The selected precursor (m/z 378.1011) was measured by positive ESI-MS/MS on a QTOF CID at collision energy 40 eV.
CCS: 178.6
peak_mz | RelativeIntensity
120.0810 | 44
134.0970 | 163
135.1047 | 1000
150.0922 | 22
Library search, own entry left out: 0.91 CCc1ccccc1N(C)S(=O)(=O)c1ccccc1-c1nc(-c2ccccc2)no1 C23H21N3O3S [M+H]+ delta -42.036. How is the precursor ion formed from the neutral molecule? [M+H]+. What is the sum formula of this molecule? C18H19NO6S. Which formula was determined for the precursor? C18H20NO6S+. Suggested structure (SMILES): Cc1cc(C)cc(N(C)S(=O)(=O)c2cc3c(c(C(=O)O)c2)OCCO3)c1.
